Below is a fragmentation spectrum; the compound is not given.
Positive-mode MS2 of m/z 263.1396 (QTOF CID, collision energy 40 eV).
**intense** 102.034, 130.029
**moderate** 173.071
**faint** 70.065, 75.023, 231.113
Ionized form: [M+H]+. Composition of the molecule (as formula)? C14H18N2O3. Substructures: amide, methoxy, nitrile, benzene ring. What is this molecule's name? 3-cyano-N,N-bis(2-methoxyethyl)benzamide. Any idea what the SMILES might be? COCCN(CCOC)C(=O)c1cccc(C#N)c1.
